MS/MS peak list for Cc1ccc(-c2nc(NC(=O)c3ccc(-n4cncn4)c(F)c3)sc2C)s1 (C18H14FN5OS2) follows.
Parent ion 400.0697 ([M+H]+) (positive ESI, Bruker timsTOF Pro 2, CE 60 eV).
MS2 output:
picco 81.0145: 2 | picco 107.0298: 2 "C7H4F+" | picco 108.0250: 100 "C6H3FN+" | picco 135.0334: 12
picco 136.0218: 37 | picco 162.0466: 3 "C8H5FN3+" | picco 163.0309: 64 | picco 190.0420: 23 "C9H5FN3O+"
CCS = 198.4
